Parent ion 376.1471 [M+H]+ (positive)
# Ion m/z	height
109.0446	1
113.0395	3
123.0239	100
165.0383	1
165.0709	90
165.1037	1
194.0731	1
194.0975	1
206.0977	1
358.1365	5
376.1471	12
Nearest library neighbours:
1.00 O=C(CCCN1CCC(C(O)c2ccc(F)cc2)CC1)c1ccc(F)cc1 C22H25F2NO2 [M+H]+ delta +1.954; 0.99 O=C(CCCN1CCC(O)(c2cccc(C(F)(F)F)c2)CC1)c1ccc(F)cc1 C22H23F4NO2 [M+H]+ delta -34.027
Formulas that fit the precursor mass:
C21H23ClFNO2 (-0.8 ppm), C14H17N9O4 (-1.4 ppm), C16H26ClN3O3S (+4.0 ppm); 48 CHNOPSFCl formulas within 5 ppm
Which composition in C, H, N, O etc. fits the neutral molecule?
C21H23ClFNO2
MS2 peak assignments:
358.1365 C21H22ClFNO+, 165.0709 C10H10FO+, 123.0239 C7H4FO+
Neutral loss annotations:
H2O (water) to 358.1365
Substructures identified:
ketone, alcohol, tertiary amine, benzene ring, piperidine, aryl fluoride, aryl chloride
Structure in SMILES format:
O=C(CCCN1CCC(O)(c2ccc(Cl)cc2)CC1)c1ccc(F)cc1
Compound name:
haloperidol
Instrument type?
Orbitrap ID-X
Collision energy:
merged NCE 20/30/60
